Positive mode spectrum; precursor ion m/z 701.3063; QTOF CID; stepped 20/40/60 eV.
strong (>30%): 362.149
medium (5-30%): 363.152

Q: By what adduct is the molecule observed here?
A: [2M+Na]+
Q: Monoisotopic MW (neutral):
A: 339.1583
Q: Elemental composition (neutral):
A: C19H21N3O3
Q: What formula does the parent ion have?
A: C38H42N6NaO6+
